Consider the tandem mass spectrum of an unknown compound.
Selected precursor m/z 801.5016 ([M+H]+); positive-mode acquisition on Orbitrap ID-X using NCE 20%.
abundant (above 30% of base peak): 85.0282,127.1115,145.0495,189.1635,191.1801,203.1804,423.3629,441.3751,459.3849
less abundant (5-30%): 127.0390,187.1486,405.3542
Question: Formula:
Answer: C42H72O14
Question: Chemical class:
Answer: Steroidal glycosides
Question: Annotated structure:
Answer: CC(CCC(OC1OC(CO)C(O)C(O)C1O)C(C)(C)O)C1CCC2(C)C3CC=C4C(CCC(OC5OC(CO)C(O)C(O)C5O)C4(C)C)C3(C)C(O)CC12C
Question: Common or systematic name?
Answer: Mogroside IIe
Question: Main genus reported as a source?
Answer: Siraitia
